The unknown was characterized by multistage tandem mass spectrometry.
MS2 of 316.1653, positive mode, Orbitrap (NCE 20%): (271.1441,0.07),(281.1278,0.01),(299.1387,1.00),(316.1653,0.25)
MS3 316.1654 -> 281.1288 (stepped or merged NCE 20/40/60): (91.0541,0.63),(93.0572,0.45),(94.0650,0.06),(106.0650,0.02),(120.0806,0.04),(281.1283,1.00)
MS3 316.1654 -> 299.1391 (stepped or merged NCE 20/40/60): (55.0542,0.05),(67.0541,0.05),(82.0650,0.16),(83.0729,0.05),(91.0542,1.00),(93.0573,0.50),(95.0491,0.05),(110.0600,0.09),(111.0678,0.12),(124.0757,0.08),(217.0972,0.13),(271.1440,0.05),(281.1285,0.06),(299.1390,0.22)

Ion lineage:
C17H22N3O3+ -(H5NO)-> C17H17N2O2+
C17H22N3O3+ -(H3N)-> C17H19N2O3+
{"adduct": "[M+H]+", "formula": "C17H21N3O3", "smiles": "NC(=O)C1CCN(C2CC(=O)N(Cc3ccccc3)C2=O)CC1"}
